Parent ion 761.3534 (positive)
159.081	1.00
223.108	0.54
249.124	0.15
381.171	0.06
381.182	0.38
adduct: [2M+H]+
formula: C22H24N2O4
precursor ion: C44H49N4O8+
smiles: CNC(=O)COc1cccc(CC(=O)NC(C)c2oc3ccccc3c2C)c1
instrument: Bruker timsTOF Pro 2
collision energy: 20 eV
ccs: 257.8
